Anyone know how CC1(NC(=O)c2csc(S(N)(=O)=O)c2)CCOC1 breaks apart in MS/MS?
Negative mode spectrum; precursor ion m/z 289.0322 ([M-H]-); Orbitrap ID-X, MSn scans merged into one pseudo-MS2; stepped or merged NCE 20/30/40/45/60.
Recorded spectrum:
major [30-100%]	289.032 80.980
moderate [5-30%]	77.965 79.981 161.968 61.970 82.996
minor [0-5%]	56.980 63.962 98.991
